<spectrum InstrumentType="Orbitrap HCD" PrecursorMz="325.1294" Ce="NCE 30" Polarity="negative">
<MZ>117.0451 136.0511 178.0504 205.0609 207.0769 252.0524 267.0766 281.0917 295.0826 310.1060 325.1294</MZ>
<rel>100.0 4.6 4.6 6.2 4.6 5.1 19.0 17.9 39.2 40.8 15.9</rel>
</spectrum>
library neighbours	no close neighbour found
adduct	[M-H]-
formula	C17H18N4O3
fragments	310.1060 C16H14N4O3-, 295.0826 C15H11N4O3-, 281.0917 C16H13N2O3-
smiles	O(C)c1c(OC)cc(-c2nnn(-c3ccccc3)c2N)cc1OC
